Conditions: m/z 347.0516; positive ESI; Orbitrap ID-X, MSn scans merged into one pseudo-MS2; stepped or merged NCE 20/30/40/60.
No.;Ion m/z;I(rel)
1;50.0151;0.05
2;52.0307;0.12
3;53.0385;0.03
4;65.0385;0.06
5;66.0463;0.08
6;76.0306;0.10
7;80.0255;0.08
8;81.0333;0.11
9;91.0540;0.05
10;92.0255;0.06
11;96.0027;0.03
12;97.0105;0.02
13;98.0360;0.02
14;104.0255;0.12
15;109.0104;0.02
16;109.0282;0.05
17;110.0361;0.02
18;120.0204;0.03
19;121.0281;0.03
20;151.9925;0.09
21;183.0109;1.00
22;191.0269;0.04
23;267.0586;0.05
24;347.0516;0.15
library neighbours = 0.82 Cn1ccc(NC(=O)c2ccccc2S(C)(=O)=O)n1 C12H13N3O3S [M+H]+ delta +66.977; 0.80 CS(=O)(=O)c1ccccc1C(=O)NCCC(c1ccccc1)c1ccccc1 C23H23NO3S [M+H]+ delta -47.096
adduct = [M+H]+
formula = C16H14N2O3S2
smiles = Cc1nc2cc(NC(=O)c3ccccc3S(C)(=O)=O)ccc2s1
